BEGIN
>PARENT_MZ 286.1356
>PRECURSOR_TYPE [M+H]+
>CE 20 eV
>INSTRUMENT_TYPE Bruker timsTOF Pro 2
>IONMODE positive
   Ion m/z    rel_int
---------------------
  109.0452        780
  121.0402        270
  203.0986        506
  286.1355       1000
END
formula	C16H16FN3O
fragments	203.0986 C12H12FN2+, 121.0402 C6H5N2O+, 109.0452 C7H6F+
diagnostic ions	109.0452 = fluorobenzyl
smiles	C=CCNC(=O)c1ccc(NCc2cccc(F)c2)nc1
